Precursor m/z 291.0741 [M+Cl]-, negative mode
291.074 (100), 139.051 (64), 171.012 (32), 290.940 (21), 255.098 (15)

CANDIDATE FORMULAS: C11H19ClF2O2 (+2.1 ppm), C10H19F2O3P (+2.8 ppm), C11H16N2O5 (-4.8 ppm), C7H12F4N6 (-4.9 ppm), C15H16N2S (+5.0 ppm); 10 CHNOPSFCl formulas within 5 ppm
FORMULA: C11H16N2O5
FRAGMENTS: 255.098 C11H15N2O5-, 139.051 C6H7N2O2-
CLASS: Nucleosides, nucleotides, and analogues > Pyrimidine nucleosides > Pyrimidine 2-deoxyribonucleosides
NAME: edoxudine
SMILES: CCc1cn(C2CC(O)C(CO)O2)c(=O)[nH]c1=O
INSTRUMENT: Orbitrap ID-X
COLLISION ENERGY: NCE 15
